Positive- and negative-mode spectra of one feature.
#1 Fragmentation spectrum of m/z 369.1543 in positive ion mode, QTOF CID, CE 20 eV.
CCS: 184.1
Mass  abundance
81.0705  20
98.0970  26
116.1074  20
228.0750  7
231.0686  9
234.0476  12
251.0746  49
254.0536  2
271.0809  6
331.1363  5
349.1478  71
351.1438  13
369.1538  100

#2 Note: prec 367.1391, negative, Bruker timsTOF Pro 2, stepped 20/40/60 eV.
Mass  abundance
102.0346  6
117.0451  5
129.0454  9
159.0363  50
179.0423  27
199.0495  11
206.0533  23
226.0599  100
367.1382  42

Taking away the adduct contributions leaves 368.1470 from 369.1543 as [M+H]+, 368.1464 from 367.1391 as [M-H]-.
Q: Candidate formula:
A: C17H19F3N4O2
Q: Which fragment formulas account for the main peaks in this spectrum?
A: from the [M+H]+ precursor, 349.1478 C17H19F2N4O2+; 251.0746 C8H10F3N4O2+; 116.1074 C6H14NO+; 98.0970 C6H12N+; 81.0705 C6H9+
Q: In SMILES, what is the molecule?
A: FC(F)(F)c1c(NC(=O)NC2CC(O)C2(C)C)cnn1-c1ccccc1
Q: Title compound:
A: 3-(3-hydroxy-2,2-dimethylcyclobutyl)-1-[1-phenyl-5-(trifluoromethyl)-1H-pyrazol-4-yl]urea
